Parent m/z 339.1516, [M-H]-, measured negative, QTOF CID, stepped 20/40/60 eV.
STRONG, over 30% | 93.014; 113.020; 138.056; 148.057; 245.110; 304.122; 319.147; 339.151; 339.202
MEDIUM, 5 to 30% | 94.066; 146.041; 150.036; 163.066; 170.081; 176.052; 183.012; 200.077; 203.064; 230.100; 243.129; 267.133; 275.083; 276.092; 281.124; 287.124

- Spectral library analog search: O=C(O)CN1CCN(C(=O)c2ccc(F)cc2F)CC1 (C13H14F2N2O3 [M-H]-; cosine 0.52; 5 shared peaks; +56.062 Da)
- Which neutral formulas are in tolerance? C11H23F2N6O2P (+0.2 ppm), C21H25O2P (-1.0 ppm), C17H22F2N2O3 (-2.9 ppm), C13H18F2N8O (+5.0 ppm), C20H24N2OS (-6.0 ppm); 43 CHNOPSFCl formulas within 10 ppm
- Neutral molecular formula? C17H22F2N2O3
- Write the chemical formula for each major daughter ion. 319.147 C17H20FN2O3-; 304.122 C16H17FN2O3-; 245.110 C14H14FN2O-; 170.081 C8H12NO3-; 146.041 C9H5FN-; 138.056 C7H8NO2-; 113.020 C6H3F2-; 93.014 C6H2F-
- Suggested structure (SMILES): COCC(=O)NC(C(=O)NC1CC1c1c(F)cccc1F)C(C)C
